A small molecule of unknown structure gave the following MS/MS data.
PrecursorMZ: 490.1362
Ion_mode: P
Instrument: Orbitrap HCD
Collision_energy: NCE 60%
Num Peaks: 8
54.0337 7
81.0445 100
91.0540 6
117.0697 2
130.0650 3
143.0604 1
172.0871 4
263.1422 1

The [M+H]+ assignment implies a neutral mass of 490.1362 - 1.0073 = 489.1289 Da.
Got 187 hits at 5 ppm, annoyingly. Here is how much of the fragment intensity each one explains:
C30H17F2N3O2 +0.1 ppm, 100%
C25H23N5O2S2 -0.8 ppm, 100%
C20H15F4N9O2 +0.9 ppm, 100%
C24H19N5O7 +1.0 ppm, 100%
On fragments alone C25H23N5O2S2 and C24H19N5O7 are a draw. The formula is C25H23N5O2S2 (-0.8 ppm, RDBE 17).
Explaining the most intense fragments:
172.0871 C10H10N3+, loss of C15H14N2O2S2
130.0650 C9H8N+, loss of C16H16N4O2S2
91.0540 C7H7+, loss of C18H17N5O2S2; benzyl/tropylium
81.0445 C4H5N2+, loss of C21H19N3O2S2
Pieces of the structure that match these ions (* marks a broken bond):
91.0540 *Cc1ccccc1
81.0445 *Cc1cnc[nH]1
This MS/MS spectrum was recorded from C1C(Cc2ccccc2)N(S(=O)(=O)c2cccs2)Cc2cc(C#N)ccc2N1Cc1cnc[nH]1, which has the formula C25H23N5O2S2.
Any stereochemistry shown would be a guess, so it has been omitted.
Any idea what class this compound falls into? Organoheterocyclic compounds > Benzodiazepines > 1,4-benzodiazepines
